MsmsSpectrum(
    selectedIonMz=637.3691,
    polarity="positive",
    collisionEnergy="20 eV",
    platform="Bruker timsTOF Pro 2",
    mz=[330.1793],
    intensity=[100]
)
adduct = [2M+Na]+
neutral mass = 307.1896
formula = C16H25N3O3
